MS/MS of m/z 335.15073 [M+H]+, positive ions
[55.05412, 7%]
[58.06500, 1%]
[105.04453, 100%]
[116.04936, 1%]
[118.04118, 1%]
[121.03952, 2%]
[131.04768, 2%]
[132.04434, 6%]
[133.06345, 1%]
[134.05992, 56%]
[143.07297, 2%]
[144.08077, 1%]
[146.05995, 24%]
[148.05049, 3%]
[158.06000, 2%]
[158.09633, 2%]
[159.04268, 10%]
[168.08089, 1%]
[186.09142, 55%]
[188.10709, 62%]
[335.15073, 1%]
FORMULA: C19H18N4O2
FRAGMENTS: 188.10709 C12H14NO+; 134.05992 C8H8NO+; 105.04453 C6H5N2+
RDBE: 13
SMILES: CC(C)C(c1nc(-c2cccnc2)no1)N1Cc2ccccc2C1=O
INSTRUMENT: Orbitrap ID-X
COLLISION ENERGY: NCE 45%
